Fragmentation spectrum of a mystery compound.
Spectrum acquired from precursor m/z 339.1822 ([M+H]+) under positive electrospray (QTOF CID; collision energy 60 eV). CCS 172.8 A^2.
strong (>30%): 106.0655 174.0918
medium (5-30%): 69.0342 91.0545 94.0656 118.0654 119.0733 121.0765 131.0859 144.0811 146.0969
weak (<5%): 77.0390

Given [M+H]+, one obtains M = 339.1822 - 1.0073 = 338.1749 Da.
Mass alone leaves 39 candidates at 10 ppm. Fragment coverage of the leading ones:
C16H23FN4O3 -1.5 ppm, 97%
C19H22N4O2 +1.9 ppm, 97%
C17H27N2O3P -3.0 ppm, 97%
C18H27ClN2O2 -3.5 ppm, 97%
C12H19FN10O +6.5 ppm, 97%
Rather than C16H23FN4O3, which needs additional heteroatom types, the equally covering C19H22N4O2 is selected (+1.9 ppm, RDBE 11).
Annotated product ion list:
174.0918 C11H12NO+, loss of C8H11N3O
131.0859 C10H11+, loss of C9H12N4O2
121.0765 C7H9N2+, loss of C12H14N2O2
119.0733 C8H9N+, loss of C11H14N3O2
106.0655 C7H8N+, loss of C12H15N3O2
Fragment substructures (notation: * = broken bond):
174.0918 *Cc1ccc(N2CCCC2=O)cc1
121.0765 *C1CCn2cncc2C1
106.0655 *NCc1ccc(*)cc1
Note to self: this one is n1cc2n(c1)CCC(C(=O)NCc1ccc(N3CCCC3=O)cc1)C2, C19H22N4O2.
